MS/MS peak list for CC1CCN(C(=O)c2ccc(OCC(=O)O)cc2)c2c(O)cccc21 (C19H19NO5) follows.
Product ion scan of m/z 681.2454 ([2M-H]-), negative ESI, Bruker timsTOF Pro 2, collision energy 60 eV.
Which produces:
#mz  intensity  Annotation
282.1135  1000  C17H16NO3-
93.0350  536  C6H5O-
162.0930  300  C10H12NO-
